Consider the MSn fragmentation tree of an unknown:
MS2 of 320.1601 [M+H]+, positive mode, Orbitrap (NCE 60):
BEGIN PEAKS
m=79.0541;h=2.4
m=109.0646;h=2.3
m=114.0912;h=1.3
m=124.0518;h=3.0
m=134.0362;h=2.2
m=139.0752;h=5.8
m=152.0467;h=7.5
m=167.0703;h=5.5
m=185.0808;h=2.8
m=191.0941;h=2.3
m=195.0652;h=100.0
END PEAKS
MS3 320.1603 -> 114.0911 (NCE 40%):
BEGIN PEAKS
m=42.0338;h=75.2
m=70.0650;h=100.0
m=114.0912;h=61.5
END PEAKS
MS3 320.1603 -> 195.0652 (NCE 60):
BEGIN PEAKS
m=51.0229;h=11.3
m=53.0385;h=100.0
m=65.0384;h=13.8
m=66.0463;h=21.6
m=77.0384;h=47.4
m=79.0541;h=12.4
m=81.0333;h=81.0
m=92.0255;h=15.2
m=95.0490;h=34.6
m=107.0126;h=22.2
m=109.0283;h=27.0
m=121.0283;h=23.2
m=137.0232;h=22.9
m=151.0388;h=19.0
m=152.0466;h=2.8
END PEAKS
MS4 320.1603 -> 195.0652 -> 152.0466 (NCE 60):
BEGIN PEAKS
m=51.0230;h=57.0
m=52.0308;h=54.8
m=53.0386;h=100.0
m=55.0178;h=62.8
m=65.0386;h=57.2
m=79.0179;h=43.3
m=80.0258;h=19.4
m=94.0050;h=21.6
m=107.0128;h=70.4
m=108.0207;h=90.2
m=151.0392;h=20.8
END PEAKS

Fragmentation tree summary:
C16H22N3O4+ -(C6H11N3)-> C10H11O4+ -(C2H3O)-> C8H8O3+
Q: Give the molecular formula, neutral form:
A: C16H21N3O4
Q: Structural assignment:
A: COc1cc(C(=O)NCCCn2ccnc2)cc(OC)c1OC
Q: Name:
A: N-[3-(1H-imidazol-1-yl)propyl]-3,4,5-trimethoxybenzamide
